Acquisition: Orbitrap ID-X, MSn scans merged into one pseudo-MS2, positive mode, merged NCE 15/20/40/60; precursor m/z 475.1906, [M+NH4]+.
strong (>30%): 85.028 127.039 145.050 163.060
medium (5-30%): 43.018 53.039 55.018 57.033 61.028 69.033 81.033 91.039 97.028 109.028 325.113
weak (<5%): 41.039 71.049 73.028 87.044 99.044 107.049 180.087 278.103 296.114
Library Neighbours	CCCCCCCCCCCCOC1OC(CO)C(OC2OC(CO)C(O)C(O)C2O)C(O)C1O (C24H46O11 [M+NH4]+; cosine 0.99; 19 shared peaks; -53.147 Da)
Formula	C20H27NO11
Fragments	163.060 C6H11O5+, 145.050 C6H9O4+, 127.039 C6H7O3+, 85.028 C4H5O2+, 69.033 C4H5O+
Class	Carbohydrates and carbohydrate conjugates
Smiles	N#CC(OC1OC(COC2OC(CO)C(O)C(O)C2O)C(O)C(O)C1O)c1ccccc1
Name	amygdalin
